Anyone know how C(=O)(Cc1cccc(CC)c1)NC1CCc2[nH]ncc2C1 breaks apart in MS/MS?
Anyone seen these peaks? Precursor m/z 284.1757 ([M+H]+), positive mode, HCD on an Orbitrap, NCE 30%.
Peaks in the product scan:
**>30%** 121.0756,138.1022
**5-30%** 119.0852
**<5%** 94.0647,164.1067,284.1758
